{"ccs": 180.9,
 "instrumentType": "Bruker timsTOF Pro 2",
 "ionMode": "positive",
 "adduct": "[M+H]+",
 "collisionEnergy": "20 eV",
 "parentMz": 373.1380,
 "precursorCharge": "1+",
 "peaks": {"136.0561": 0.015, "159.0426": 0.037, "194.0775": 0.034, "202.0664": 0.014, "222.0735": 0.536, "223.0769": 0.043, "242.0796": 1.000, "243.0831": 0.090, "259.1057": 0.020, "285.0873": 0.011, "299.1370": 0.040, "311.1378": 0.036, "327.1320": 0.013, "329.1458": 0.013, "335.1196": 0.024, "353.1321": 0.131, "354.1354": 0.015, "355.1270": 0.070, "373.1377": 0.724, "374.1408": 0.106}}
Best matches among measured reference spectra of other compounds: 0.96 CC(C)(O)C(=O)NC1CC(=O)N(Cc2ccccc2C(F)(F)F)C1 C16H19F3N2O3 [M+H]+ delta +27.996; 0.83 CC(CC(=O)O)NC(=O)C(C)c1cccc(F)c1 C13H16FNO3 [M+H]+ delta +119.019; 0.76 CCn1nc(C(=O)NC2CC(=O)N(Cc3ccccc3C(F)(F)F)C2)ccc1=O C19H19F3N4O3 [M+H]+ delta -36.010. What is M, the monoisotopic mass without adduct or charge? 372.1297. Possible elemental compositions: C17H19F3N2O4 (+2.8 ppm), C15H17ClN10 (-5.1 ppm), C13H26Cl2N4O4 (-6.4 ppm), C18H20F4N2S (+6.4 ppm), C10H16F4N8O3 (+6.9 ppm); 107 CHNOPSFCl formulas within 10 ppm. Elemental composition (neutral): C17H19F3N2O4. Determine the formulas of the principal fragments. 355.1270 C17H18F3N2O3+, 353.1321 C17H19F2N2O4+, 242.0796 C12H11F3NO+. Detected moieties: carboxylic acid; amide; lactam; benzene ring; trifluoromethyl. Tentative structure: CC(C)(C(=O)O)C(=O)NC1CC(=O)N(Cc2ccccc2C(F)(F)F)C1.
